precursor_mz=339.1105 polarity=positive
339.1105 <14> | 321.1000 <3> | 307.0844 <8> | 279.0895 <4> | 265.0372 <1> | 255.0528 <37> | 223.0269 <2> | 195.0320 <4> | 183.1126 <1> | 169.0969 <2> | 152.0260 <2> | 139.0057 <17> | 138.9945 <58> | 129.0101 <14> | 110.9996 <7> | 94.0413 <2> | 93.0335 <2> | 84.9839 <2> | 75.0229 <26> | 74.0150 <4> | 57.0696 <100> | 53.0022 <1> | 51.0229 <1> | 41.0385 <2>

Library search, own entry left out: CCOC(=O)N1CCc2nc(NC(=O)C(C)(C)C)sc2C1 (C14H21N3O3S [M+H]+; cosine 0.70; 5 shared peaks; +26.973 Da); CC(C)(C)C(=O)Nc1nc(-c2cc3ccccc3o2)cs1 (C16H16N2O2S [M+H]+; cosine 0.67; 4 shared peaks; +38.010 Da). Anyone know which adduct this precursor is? [M+H]+. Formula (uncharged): C16H19ClN2O4. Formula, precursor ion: C16H20ClN2O4+. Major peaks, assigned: 255.0528 C11H12ClN2O3+, 138.9945 C7H4ClO+, 57.0696 C4H9+. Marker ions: 57.0696 = butyl cation. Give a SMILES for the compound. COC(=O)C1=NN(C(=O)c2cccc(Cl)c2)C(O)(C(C)(C)C)C1. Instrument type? Orbitrap ID-X, MSn scans merged into one pseudo-MS2. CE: stepped or merged NCE 15/20/40/60.
